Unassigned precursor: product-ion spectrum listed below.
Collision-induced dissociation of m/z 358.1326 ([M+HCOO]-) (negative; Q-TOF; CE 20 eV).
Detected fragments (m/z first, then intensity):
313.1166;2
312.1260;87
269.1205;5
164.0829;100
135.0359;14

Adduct [M+HCOO]- -> M = 358.1326 - 44.9982 = 313.1344 Da
Taking C16H16FN5O from the 33 candidates at 10 ppm (+1.6 ppm error, RDBE 11).
Formulas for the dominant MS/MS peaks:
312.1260 C16H15FN5O-, loss of formic acid from the adduct (CH2O2)
269.1205 C15H14FN4-, loss of C2H3NO3
164.0829 C8H10N3O-, loss of C9H7FN2O2
135.0359 C7H4FN2-, loss of C10H13N3O3
Conclusion: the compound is Cn1cc(C2CN(c3cccc(F)c3C#N)CC2C(N)=O)cn1, formula C16H16FN5O.
